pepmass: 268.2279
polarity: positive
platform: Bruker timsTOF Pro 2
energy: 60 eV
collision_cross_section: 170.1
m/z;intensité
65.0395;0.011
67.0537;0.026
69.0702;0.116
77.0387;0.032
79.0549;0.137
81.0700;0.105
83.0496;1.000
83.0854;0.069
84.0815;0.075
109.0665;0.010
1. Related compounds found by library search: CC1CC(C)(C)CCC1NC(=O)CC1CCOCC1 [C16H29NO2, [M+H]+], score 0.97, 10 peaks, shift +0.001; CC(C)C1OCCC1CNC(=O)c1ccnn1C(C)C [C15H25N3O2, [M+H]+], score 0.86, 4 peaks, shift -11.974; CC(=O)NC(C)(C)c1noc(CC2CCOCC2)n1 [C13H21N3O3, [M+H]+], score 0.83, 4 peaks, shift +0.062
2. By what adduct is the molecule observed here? [M+H]+
3. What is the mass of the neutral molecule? 267.2198
4. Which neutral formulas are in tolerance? C16H29NO2 (+3.0 ppm), C9H26FN7O (+8.7 ppm)
5. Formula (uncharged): C16H29NO2
6. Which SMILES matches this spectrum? CC(CC1CCCCC1)NC(=O)CC1CCOCC1
